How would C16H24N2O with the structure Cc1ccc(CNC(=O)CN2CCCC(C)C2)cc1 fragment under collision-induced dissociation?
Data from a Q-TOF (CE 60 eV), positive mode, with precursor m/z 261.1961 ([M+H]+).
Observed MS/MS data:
strong (>30%): 112.112 [C7H14N+] 105.070 [C8H9+] 103.054 [C8H7+] 79.054 [C6H7+] 77.038 [C6H5+]
medium (5-30%): 84.081 [C5H10N+] 83.073 [C5H9N+] 69.070 [C5H9+]
CCS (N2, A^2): 169.7
